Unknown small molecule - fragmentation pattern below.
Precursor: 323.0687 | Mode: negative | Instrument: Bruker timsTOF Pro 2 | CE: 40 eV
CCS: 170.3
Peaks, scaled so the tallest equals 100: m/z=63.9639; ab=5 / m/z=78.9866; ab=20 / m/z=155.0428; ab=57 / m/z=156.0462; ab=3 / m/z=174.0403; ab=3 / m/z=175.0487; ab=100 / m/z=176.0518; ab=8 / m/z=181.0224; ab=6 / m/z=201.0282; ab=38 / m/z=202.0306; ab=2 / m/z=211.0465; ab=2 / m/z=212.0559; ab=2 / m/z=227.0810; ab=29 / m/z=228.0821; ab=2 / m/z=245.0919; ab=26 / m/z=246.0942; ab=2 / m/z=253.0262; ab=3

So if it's [M-H]-, the molecule itself is 323.0687 + 1.0073 = 324.0760 Da.
Taking C12H15F3N2O3S from the 86 candidates at 10 ppm (+1.3 ppm error, RDBE 5).
Top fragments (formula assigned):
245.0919 C11H12F3N2O-, loss of CH2O2S
227.0810 C11H10F3N2-, loss of CH4O3S
201.0282 C8H4F3N2O-, loss of C4H10O2S
181.0224 C8H3F2N2O-, loss of C4H11FO2S
175.0487 C7H6F3N2-, loss of C5H8O3S
155.0428 C7H5F2N2-, loss of C5H9FO3S
78.9866 CH3O2S-, loss of C11H11F3N2O
63.9639 O2S-, loss of C12H14F3N2O
Matched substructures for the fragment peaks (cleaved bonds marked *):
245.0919 *Nc1ccc(C(F)(F)F)cc1NC(=O)C(C)C
201.0282 *Nc1ccc(C(F)(F)F)cc1NC(*)=O
175.0487 *Nc1ccc(C(F)(F)F)cc1N*
78.9866 *S(C)(=O)=O
So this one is N-[2-methanesulfonamido-5-(trifluoromethyl)phenyl]-2-methylpropanamide, C12H15F3N2O3S, with SMILES O=C(Nc1cc(C(F)(F)F)ccc1NS(C)(=O)=O)C(C)C.
